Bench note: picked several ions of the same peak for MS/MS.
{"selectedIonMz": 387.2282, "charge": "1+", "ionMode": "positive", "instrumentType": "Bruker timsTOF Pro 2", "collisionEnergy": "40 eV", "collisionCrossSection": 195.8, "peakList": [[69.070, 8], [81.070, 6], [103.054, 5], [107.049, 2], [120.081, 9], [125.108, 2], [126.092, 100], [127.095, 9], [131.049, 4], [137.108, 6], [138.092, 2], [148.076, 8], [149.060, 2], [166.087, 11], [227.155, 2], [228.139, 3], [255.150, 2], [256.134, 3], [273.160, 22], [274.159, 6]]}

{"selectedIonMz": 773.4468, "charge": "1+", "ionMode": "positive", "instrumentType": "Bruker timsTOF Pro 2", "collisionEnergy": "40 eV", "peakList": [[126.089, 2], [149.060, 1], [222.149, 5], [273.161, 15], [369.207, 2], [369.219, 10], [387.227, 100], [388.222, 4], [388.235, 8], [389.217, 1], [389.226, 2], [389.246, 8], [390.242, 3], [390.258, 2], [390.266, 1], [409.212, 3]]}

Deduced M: 386.2209 from 387.2282 as [M+H]+; 386.2198 from 773.4468 as [2M+H]+.
1. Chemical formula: C22H30N2O4
2. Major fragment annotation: from the [M+H]+ precursor, 273.160 C16H21N2O2+, 166.087 C9H12NO2+, 126.092 C7H12NO+, 120.081 C8H10N+, 69.070 C5H9+
3. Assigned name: 3-[(4-cyclopentaneamidocyclohexyl)formamido]-2-phenylpropanoic acid
4. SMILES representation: O=C(NCC(C(=O)O)c1ccccc1)C1CCC(NC(=O)C2CCCC2)CC1
